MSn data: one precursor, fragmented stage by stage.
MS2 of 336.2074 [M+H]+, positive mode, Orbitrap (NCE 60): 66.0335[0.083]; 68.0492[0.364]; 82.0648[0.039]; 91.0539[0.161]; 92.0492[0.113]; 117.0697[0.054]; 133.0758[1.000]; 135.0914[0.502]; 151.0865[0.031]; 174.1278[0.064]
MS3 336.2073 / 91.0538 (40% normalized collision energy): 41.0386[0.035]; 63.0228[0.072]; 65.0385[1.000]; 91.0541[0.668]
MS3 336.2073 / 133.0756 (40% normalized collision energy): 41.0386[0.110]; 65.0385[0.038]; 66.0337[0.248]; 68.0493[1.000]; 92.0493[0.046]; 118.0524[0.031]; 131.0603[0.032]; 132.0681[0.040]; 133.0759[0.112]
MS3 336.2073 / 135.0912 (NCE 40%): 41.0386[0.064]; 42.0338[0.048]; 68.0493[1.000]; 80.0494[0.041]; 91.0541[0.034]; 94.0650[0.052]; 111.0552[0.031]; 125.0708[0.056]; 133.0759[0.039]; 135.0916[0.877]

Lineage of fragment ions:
C21H26N3O+, minus C14H19N3O gives C7H7+
C21H26N3O+, minus C13H17NO gives C8H9N2+
C21H26N3O+, minus C13H15NO gives C8H11N2+
formula	C21H25N3O
smiles	Cc1cc(C(=O)N2CCC(Cc3ccccc3)CC2)nc(C2CC2)n1
